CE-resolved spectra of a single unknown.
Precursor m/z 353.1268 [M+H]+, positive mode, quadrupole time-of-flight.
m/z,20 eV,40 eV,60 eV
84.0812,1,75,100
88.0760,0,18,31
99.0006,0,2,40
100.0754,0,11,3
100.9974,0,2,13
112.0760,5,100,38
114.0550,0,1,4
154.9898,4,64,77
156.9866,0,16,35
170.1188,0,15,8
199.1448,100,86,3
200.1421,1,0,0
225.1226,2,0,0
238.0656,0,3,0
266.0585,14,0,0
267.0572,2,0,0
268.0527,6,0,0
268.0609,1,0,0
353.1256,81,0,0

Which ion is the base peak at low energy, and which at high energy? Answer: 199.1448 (C10H19N2O2+) and 84.0812 (C5H10N+), respectively.
Question: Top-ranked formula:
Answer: C17H21ClN2O4
Question: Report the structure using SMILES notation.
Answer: O=C(c1c(O)cccc1Cl)N1CCCC(C(=O)N2CCOCC2)C1
